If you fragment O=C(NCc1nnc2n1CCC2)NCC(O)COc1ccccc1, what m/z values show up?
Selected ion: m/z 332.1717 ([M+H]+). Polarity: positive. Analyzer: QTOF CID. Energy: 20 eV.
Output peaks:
| m/z | rel. int. |
|---|---|
| 139.098 | 999 |
| 165.078 | 753 |
| 332.172 | 519 |
| 122.072 | 98 |
| 168.102 | 23 |
| 314.161 | 23 |
Collision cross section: 174.3
